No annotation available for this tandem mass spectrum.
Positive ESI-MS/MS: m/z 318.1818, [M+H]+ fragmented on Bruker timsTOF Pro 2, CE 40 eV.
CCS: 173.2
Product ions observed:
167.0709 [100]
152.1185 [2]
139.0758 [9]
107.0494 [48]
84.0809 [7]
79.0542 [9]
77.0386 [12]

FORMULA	C17H23N3O3
GROUPS	ester, methoxy, tertiary amine, piperidine, furan, pyrazole
SMILES	COC(=O)c1oc(C(C)N2CCC(n3cccn3)CC2)cc1C
